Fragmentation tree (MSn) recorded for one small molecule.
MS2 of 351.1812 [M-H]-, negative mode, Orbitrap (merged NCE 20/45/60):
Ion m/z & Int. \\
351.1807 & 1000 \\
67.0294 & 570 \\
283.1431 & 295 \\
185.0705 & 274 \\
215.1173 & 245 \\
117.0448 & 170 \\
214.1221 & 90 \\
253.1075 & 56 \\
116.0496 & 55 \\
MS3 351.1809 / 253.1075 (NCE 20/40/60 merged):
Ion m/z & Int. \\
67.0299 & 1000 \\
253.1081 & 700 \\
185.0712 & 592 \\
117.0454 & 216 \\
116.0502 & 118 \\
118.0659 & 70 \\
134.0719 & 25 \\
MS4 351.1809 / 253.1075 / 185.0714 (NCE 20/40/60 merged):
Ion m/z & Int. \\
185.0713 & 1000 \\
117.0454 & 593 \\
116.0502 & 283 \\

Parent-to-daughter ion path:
C20H23N4O2-, minus C6H10O gives C14H13N4O-, minus C3H4N2 gives C11H9N2O-
Question: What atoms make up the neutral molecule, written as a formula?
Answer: C20H24N4O2
Question: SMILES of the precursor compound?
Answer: Cc1oc(-c2ccc(NC(=O)CC(C)(C)C)cc2)nc1Cn1cccn1
Question: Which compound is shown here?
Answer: 3,3-DIMETHYL-N-(4-{5-METHYL-4-[(1H-PYRAZOL-1-YL)METHYL]-1,3-OXAZOL-2-YL}PHENYL)BUTANAMIDE
